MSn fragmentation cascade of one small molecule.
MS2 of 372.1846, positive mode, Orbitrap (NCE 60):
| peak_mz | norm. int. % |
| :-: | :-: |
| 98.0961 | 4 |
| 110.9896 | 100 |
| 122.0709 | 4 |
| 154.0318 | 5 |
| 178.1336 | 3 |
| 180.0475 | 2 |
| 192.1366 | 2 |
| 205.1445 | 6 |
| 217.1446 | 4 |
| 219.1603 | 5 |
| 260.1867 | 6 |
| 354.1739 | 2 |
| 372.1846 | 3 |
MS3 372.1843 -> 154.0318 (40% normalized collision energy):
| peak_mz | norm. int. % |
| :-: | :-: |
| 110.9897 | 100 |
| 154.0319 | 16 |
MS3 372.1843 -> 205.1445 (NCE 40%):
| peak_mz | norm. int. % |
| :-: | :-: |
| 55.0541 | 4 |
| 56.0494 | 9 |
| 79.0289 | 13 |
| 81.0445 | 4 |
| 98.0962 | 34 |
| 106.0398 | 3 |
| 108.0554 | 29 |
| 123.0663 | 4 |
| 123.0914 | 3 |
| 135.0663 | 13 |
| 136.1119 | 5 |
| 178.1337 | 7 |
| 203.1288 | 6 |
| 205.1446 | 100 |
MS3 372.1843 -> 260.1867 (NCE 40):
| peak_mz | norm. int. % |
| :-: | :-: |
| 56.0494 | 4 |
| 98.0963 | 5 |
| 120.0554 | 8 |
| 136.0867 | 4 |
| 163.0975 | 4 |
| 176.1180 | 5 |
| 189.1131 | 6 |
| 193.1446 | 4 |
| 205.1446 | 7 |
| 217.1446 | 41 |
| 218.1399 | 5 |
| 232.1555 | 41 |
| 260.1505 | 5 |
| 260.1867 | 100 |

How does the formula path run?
C19H26N5OS+ -(C12H18N4)-> C7H8NOS+
C19H26N5OS+ -(C8H9NOS)-> C11H17N4+
C19H26N5OS+ -(C5H4OS)-> C14H22N5+
- Which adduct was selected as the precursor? [M+H]+
- Neutral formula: C19H25N5OS
- Proposed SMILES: c1ccsc1C(=O)N1CCN(c2ccc(N3CCC(C)CC3)nn2)CC1
